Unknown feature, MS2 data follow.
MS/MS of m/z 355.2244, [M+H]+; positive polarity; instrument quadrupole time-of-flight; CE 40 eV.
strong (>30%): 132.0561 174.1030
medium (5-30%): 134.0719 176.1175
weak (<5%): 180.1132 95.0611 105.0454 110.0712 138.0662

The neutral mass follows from [M+H]+ as 355.2244 - 1.0073 = 354.2171 Da.
Entry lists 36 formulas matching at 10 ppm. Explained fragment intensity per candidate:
C19H26N6O +0.9 ppm, 100%
C16H27FN6O2 -2.3 ppm, 100%
C17H31N4O2P -3.8 ppm, 100%
C18H30N2O5 +4.7 ppm, 100%
C16H30N6OS -8.6 ppm, 100%
The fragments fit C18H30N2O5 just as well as C19H26N6O, but the true formula is C19H26N6O (+0.9 ppm, RDBE 10).
The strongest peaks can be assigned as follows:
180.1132 C9H14N3O+, loss of C10H13N3
176.1175 C10H14N3+, loss of C9H13N3O
174.1030 C10H12N3+, loss of C9H15N3O
134.0719 C7H8N3+, loss of C12H19N3O
132.0561 C7H6N3+, loss of C12H21N3O
The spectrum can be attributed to (2R,3S)-2-(1-methyl-1H-pyrazol-4-yl)-N-{[1-(propan-2-yl)-1H-pyrazolo[3,4-b]pyridin-5-yl]methyl}oxan-3-amine, C19H26N6O, CC(C)n1ncc2cc(CNC3CCCOC3c3cnn(C)c3)cnc21.
